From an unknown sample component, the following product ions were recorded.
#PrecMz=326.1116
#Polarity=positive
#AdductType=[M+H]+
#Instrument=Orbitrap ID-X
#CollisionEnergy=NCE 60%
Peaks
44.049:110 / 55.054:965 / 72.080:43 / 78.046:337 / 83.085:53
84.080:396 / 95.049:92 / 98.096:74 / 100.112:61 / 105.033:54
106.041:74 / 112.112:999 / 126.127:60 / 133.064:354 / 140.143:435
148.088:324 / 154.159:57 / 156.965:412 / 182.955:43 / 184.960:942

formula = C16H24BrNO
smiles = C1CCCC(C)N1CCCCOc1ccccc1Br
